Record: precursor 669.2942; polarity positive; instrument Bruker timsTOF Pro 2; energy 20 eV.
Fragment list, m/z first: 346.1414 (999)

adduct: [2M+Na]+
neutral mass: 323.1521
formula: C20H21NO3
fragments: 346.1414 C20H21NNaO3+
